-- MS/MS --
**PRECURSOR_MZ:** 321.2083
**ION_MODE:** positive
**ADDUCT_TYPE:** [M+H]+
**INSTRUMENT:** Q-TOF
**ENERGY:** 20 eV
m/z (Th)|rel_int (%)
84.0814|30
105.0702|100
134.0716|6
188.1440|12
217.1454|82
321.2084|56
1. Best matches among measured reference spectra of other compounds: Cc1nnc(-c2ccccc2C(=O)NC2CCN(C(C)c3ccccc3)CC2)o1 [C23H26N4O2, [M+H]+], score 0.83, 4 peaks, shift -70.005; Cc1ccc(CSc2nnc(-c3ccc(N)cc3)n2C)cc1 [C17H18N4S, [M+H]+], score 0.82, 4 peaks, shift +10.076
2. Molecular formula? C20H24N4
3. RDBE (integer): 11
4. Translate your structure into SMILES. Cc1ccc(C#N)c(NC2CCN(C(C)c3ccccc3)CC2)n1
